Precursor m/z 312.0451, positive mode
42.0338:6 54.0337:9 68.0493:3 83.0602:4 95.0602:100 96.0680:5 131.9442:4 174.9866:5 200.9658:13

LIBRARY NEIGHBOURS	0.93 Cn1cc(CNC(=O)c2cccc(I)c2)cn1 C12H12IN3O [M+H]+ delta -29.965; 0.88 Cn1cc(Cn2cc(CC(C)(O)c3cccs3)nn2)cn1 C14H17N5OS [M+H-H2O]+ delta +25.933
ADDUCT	[M+H]+
FORMULA	C11H14BrN5O
PRECURSOR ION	C11H15BrN5O+
FRAGMENTS	200.9658 C6H6BrN2O+; 95.0602 C5H7N2+; 42.0338 C2H4N+
SMILES	Cc1nn(C)c(C(=O)NCc2cnn(C)c2)c1Br
INSTRUMENT	Orbitrap ID-X
COLLISION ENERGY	NCE 60%
